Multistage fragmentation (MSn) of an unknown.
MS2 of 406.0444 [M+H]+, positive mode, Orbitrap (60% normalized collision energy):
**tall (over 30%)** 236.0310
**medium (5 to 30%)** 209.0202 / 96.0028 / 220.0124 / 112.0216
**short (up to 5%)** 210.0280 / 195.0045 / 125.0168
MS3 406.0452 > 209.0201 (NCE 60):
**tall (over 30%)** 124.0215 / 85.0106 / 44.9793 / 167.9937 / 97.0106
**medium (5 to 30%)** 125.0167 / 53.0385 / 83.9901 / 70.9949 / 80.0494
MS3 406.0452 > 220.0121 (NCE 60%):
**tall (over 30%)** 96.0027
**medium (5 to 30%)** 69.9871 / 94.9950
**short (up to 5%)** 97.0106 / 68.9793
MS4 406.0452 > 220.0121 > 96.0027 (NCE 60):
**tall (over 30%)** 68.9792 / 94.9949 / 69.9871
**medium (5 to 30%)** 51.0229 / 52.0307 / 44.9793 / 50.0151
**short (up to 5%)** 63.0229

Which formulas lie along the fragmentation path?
C18H17ClN3O2S2+ -(C9H8ClNO2)-> C9H9N2S2+
C18H17ClN3O2S2+ -(C8H9ClNO2)-> C10H8N2S2+ -(C5H4N2S)-> C5H4S+
Question: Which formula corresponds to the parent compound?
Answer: C18H16ClN3O2S2
Question: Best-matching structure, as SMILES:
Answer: C1c2sc(-c3csc(C)n3)nc2CCN1C(=O)COc1ccc(Cl)cc1
Question: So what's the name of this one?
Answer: GNF-Pf-2618
